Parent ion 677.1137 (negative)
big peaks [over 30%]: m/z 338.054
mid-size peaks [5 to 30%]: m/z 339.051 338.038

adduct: [2M-H]-
formula: C15H17NO4S2
instrument: Bruker timsTOF Pro 2
collision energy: stepped 20/40/60 eV
ccs: 246.7
